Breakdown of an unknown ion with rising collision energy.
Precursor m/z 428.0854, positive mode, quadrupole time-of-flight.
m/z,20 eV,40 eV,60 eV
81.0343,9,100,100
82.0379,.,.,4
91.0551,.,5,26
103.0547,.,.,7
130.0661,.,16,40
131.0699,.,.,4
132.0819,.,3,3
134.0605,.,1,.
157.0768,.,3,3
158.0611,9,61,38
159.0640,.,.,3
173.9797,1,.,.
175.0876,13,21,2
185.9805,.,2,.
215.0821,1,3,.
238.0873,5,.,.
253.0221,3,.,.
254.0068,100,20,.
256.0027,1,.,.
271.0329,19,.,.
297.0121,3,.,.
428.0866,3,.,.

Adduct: [M+H]+
Formula: C19H17N5O3S2
Smiles: Cc1ccc(-c2cc(NC(=O)CSc3nnc(NCc4ccco4)s3)on2)cc1
